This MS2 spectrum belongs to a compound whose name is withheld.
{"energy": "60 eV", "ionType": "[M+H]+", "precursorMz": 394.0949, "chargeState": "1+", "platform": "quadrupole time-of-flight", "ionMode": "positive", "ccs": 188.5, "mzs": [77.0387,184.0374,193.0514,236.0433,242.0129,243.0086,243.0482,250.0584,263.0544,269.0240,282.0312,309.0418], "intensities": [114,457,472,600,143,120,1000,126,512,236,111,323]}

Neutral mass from [M+H]+: 394.0949 - 1.0073 = 393.0876 Da.
Formula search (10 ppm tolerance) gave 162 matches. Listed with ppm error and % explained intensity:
C19H12FN5O4 +0.7 ppm, 100%
C17H14F3N5OS +1.3 ppm, 100%
C10H22F2N5O3PS2 +1.7 ppm, 94%
C13H16N9O2PS -2.3 ppm, 100%
Candidates C17H14F3N5OS and C19H12FN5O4 explain the spectrum equally; C17H14F3N5OS is correct (+1.3 ppm, RDBE 12).
My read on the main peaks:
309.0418 C13H8F3N4S+, loss of C4H7NO
263.0544 C12H6F3N4+, loss of C5H9NOS
243.0482 C12H5F2N4+, loss of C5H10FNOS
193.0514 C11H5N4+, loss of C6H10F3NOS
77.0387 C6H5+, loss of C11H10F3N5OS; phenyl
Hence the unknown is C=CCNC(=O)CSc1nc(C(F)(F)F)nc2c1cnn2-c1ccccc1, corresponding to C17H14F3N5OS.
